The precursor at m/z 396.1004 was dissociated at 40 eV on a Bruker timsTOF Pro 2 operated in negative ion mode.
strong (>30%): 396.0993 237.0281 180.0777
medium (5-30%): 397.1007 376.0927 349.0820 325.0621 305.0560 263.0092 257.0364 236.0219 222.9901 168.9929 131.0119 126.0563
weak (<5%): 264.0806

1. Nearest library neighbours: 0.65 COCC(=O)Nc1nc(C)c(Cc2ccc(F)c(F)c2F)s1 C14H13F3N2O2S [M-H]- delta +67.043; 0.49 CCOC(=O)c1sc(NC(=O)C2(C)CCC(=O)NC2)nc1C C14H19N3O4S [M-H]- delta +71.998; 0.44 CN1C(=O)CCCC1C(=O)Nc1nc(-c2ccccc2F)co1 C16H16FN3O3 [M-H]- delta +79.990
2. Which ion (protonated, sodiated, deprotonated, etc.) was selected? [M-H]-
3. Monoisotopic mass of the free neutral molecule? 397.1072
4. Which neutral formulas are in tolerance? C18H18F3N3O2S (+1.2 ppm), C21H12FN7O (-2.7 ppm), C15H22F2NO7P (-6.3 ppm), C16H22ClF2NO6 (-6.8 ppm), C21H15N7S (-8.3 ppm); 169 CHNOPSFCl formulas within 10 ppm
5. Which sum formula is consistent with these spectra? C18H18F3N3O2S
6. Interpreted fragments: 376.0927 C18H16F2N3O2S-, 349.0820 C17H15F2N2O2S-, 263.0092 C12H5F2N2OS-, 257.0364 C11H8F3N2S-, 126.0563 C6H8NO2-
7. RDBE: 10
8. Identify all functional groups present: amide, lactam, benzene ring, thiazole, aryl fluoride
9. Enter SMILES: Cc1nc(NC(=O)C2(C)CCC(=O)NC2)sc1Cc1ccc(F)c(F)c1F
